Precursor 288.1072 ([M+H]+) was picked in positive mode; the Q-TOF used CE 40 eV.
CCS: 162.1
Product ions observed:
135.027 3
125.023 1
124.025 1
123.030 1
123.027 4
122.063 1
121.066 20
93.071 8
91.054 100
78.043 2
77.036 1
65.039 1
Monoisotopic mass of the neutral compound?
287.0980
Parent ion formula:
C16H18NO2S+
Q: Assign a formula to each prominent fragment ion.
121.066 C8H9O+; 93.071 C7H9+; 91.054 C7H7+
Write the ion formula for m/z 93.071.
C7H9+
The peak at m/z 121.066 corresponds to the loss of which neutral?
C8H9NOS
Class-specific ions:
91.054 = benzyl/tropylium
Anyone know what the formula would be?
C16H17NO2S
Hydrogen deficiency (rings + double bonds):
9
Functional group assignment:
amide; methoxy; thioether; benzene ring
Deduced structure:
COc1ccccc1CNC(=O)CSc1ccccc1
